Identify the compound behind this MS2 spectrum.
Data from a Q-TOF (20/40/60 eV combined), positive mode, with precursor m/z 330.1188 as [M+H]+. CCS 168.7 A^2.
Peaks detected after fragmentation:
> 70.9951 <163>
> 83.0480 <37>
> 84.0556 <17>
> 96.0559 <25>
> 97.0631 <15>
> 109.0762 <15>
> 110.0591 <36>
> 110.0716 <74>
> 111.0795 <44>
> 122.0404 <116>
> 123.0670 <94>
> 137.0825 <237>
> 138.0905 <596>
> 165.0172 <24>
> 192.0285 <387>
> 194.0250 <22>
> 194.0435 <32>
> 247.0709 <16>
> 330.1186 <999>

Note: [M+H]+ assumed; M = 330.1188 - 1.0073 = 329.1115 Da.
Entry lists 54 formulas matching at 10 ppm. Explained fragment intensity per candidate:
C16H16FN5S +1.5 ppm, 99%
C13H17F2N5OS -2.0 ppm, 99%
C15H15N5O4 -2.7 ppm, 86%
C12H16FN5O5 -6.1 ppm, 91%
Equal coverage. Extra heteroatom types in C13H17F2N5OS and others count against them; C16H16FN5S stands (+1.5 ppm, RDBE 11).
Key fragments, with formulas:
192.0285 C10H7FNS+, loss of C6H10N4
138.0905 C6H10N4+, loss of C10H7FNS
137.0825 C6H9N4+, loss of C10H8FNS
123.0670 C5H7N4+, loss of C11H10FNS
110.0716 C5H8N3+, loss of C11H9FN2S
Candidate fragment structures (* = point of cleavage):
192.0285 *Cc1csc(-c2ccc(F)cc2)n1
138.0905 *N1CCn2c(C)nnc2C1
137.0825 *N1CCn2c(C)nnc2C1
123.0670 *c1nnc2n1CCN(*)C2
Solution: 2-(4-fluorophenyl)-4-({3-methyl-5H,6H,7H,8H-[1,2,4]triazolo[4,3-a]pyrazin-7-yl}methyl)-1,3-thiazole (C16H16FN5S), SMILES Cc1nnc2n1CCN(Cc1csc(-c3ccc(F)cc3)n1)C2.
Caveat: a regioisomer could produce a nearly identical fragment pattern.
